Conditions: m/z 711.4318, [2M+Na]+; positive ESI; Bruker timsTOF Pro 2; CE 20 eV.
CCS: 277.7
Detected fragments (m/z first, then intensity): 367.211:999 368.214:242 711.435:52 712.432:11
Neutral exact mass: 344.2212. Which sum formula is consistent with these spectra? C19H28N4O2. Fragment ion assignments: 367.211 C19H28N4NaO2+.
